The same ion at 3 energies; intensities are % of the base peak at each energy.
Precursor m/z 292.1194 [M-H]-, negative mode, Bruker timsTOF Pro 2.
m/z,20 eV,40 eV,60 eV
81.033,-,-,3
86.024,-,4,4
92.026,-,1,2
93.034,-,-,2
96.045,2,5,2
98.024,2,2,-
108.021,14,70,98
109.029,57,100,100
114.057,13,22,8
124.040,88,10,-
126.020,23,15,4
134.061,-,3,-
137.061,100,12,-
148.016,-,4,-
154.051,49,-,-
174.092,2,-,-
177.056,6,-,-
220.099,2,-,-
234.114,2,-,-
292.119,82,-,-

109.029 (C6H5O2-) becomes the base peak at high energy, while 137.061 (C8H9O2-) holds that role at low energy.
FRAGMENTS	154.051 C7H8NO3-, 137.061 C8H9O2-, 126.020 C5H4NO3-, 124.040 C6H6NO2-, 114.057 C5H8NO2-, 109.029 C6H5O2-, 108.021 C6H4O2-
FORMULA	C15H19NO5
SMILES	CCOc1ccccc1OCC(=O)NC1(C(=O)O)CCC1
